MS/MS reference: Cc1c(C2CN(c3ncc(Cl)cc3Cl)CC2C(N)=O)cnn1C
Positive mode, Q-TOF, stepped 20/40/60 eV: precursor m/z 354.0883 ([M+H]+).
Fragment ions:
>30% at m/z 109.0765, 163.0869, 174.9828, 180.1136, 337.0619, 354.0885.
5-30% at m/z 111.9954, 121.0763, 133.0760, 135.0920, 145.9565, 147.0921, 175.0871, 212.9982, 283.0518, 295.0516.
CCS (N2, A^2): 180.2
